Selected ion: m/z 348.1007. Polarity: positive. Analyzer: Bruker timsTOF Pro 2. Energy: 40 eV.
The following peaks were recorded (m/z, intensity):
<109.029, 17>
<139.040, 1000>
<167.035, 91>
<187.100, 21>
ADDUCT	[M+H]+
FORMULA	C18H18ClNO4
FRAGMENTS	167.035 C8H7O4+; 139.040 C7H7O3+
RDBE	10
SMILES	Cc1occc(=O)c1OCC(=O)N1CCCCc2cc(Cl)ccc21
NAME	3-[2-(7-chloro-2,3,4,5-tetrahydro-1H-1-benzazepin-1-yl)-2-oxoethoxy]-2-methyl-4H-pyran-4-one
